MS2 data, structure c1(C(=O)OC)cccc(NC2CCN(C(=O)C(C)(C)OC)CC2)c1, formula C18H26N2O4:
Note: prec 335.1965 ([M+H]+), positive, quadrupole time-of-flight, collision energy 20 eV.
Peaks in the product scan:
73.066:52 84.082:41 124.113:4 152.108:100 184.134:11 190.087:35 233.129:3 235.145:70 271.145:57 275.177:62 289.155:2 303.171:94 335.198:78
